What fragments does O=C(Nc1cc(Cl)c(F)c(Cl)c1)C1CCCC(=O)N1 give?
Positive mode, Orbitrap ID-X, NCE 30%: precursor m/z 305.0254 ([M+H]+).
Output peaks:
98.0596|100 70.0648|7 55.0176|8
